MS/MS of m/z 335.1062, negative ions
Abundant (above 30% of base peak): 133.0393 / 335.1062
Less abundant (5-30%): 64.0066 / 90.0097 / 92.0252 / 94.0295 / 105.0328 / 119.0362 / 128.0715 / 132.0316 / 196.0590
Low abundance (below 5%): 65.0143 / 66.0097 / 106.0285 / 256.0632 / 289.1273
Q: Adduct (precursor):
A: [M-H]-
Q: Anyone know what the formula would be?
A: C17H13FN6O
Q: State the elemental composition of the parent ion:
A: C17H12FN6O-
Q: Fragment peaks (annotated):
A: 133.0393 C5H3N5-, 132.0316 C5H2N5-, 119.0362 C5H3N4-, 94.0295 C5H4NO-
Q: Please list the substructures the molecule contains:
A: benzene ring, pyridine, pyrazole, pyrimidine, aryl fluoride
Q: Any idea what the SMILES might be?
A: Fc1cc(CNc2ncnc3[nH]ncc23)ccc1Oc1cccnc1
Q: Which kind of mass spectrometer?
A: Orbitrap ID-X, MSn scans merged into one pseudo-MS2
Q: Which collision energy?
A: merged NCE 20/40/45/60
